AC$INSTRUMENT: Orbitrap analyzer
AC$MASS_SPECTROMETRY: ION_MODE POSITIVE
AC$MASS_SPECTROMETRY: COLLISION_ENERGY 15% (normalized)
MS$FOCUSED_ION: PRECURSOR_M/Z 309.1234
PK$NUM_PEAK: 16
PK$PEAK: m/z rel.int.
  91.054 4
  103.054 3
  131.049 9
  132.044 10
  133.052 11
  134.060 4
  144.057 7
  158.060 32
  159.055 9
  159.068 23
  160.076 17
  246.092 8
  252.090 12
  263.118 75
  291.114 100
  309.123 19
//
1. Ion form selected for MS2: [M+H]+
2. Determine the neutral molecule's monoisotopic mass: 308.1161
3. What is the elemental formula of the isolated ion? C18H17N2O3+
4. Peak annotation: 291.114 C18H15N2O2+, 263.118 C17H15N2O+, 160.076 C10H10NO+, 159.068 C10H9NO+, 158.060 C10H8NO+
5. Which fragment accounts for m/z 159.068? C10H9NO+
6. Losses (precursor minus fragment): H2O (water) to 291.114
7. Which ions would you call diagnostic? 91.054 = benzyl/tropylium
8. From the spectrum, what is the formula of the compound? C18H16N2O3
9. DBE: 12
10. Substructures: amide, alcohol, benzene ring, alkyne
11. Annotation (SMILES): C#CCOc1ccccc1C=NNC(=O)C(O)c1ccccc1
